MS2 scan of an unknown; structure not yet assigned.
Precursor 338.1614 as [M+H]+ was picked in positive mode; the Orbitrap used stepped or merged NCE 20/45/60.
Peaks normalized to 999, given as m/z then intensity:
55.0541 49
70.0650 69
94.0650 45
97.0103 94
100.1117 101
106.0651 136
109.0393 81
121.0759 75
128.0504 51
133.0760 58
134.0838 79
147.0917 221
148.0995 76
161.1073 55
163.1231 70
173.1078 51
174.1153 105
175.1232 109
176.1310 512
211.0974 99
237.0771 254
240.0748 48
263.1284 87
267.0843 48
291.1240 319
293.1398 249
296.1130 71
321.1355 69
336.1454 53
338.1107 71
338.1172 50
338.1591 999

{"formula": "C18H19N5O2", "groups": "amide; primary amine; benzene ring; pyridine; imidazole", "smiles": "NC1(C(=O)Nc2ccc3nc(-c4ccccn4)[nH]c3c2)CCOCC1"}
